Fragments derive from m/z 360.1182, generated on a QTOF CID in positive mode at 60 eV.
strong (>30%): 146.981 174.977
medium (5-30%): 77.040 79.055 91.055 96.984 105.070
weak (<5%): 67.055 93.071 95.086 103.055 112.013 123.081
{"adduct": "[M+H]+", "neutral_mass": "359.1100", "precursor_ion": "C17H21ClF2NO3+", "fragments": "174.977 C7H2ClF2O+; 146.981 C6H2ClF2+; 112.013 C6H2F2+", "formula": "C17H20ClF2NO3", "rdbe": "7", "groups": "amide; benzene ring; aryl fluoride; aryl chloride", "smiles": "N(C(=O)c1cc(F)c(Cl)cc1F)C1CC(OCC)C12CCOCC2"}
